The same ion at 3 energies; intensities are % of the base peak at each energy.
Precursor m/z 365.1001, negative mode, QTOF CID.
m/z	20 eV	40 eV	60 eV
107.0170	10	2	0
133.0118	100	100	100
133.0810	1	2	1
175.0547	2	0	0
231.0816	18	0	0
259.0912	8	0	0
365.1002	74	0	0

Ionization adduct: [M-H]-
What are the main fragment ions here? 133.0118 C8H5S-, 107.0170 C3H7O2S-
Identify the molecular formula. C17H22N2O3S2
Proposed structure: C(C)CS(=O)(=O)N1CCC(NC(=O)c2cc3ccccc3s2)CC1
